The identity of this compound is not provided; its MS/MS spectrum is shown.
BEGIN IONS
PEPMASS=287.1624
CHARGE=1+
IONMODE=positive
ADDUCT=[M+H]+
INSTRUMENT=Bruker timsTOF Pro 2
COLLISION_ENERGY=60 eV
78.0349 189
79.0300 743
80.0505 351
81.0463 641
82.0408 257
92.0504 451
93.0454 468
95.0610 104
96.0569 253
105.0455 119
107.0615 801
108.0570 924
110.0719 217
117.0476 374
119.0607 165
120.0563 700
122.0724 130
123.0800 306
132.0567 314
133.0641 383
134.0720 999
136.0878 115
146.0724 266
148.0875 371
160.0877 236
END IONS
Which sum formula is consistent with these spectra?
C14H18N6O
Molecular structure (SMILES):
c1cnc(NCC2CCC(c3nc(C4CC4)n[nH]3)O2)cn1
